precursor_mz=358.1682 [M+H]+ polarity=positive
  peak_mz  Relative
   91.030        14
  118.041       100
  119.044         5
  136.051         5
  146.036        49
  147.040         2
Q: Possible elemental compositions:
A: C18H20FN5O2 (+2.3 ppm), C18H29ClNO2P (-4.3 ppm), C17H24FNO6 (+6.0 ppm), C14H29Cl2N3O3 (+6.5 ppm), C16H28N3O2PS (-8.6 ppm); 53 CHNOPSFCl formulas within 10 ppm
Q: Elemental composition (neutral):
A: C18H20FN5O2
Q: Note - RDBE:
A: 11
Q: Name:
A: 3-(1-fluorocyclopropanecarbonyl)-9-{1H-imidazo[4,5-c]pyridine-7-carbonyl}-3,9-diazabicyclo[3.3.1]nonane
Q: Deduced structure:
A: O=C(c1cncc2nc[nH]c12)N1C2CCCC1CN(C(=O)C1(F)CC1)C2
Q: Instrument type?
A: Bruker timsTOF Pro 2
Q: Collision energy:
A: 60 eV
Q: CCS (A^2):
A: 183.4
